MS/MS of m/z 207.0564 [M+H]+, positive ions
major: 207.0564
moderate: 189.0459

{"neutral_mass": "206.0492", "candidate_formulas": "C10H7FN2O2 (-0.2 ppm), C7H11ClF4 (+2.8 ppm), C12H11ClO (-3.5 ppm), C5H8ClFN6 (+4.0 ppm), C5H10F4N2S (-4.7 ppm); 6 CHNOPSFCl formulas within 5 ppm", "formula": "C10H7FN2O2", "smiles": "Fc1ccccc1-n1ccc(C(=O)O)n1", "instrument": "Orbitrap ID-X", "collision_energy": "20% (normalized)"}
